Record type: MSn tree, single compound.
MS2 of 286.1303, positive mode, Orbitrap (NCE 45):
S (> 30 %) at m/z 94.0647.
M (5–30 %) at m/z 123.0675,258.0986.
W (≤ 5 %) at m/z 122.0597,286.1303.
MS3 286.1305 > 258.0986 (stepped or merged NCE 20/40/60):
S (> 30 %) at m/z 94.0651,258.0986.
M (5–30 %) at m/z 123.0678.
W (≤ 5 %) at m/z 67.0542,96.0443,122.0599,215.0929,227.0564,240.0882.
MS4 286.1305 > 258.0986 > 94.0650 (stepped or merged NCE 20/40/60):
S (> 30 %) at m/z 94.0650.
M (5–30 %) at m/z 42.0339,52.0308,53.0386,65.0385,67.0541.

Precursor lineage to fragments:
C14H16N5O2+ -(C2H4)-> C12H12N5O2+ -(C6H4N4O2)-> C6H8N+
{"adduct": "[M+H]+", "formula": "C14H15N5O2", "smiles": "CCn1ncc2ncn(Cc3ccn(C)c(=O)c3)c(=O)c21"}
